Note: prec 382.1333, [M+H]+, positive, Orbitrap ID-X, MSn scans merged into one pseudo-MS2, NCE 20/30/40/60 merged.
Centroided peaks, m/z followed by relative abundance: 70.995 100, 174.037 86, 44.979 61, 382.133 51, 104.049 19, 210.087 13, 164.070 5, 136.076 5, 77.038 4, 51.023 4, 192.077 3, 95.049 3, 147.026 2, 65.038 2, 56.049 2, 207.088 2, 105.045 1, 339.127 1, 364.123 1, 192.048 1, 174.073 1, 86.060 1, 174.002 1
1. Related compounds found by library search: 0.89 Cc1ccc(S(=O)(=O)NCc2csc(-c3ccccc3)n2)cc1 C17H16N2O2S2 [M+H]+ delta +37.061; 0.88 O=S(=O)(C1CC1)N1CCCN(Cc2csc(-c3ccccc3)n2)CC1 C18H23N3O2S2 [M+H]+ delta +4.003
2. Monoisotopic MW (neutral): 381.1259
3. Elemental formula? C19H19N5O2S
4. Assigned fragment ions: 192.077 C9H10N3O2+; 174.037 C10H8NS+; 77.038 C6H5+; 51.023 C4H3+
5. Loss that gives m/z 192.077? C10H10N2S
6. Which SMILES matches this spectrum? O=C(NCc1csc(-c2ccccc2)n1)c1ccc(N2CCOCC2)nn1
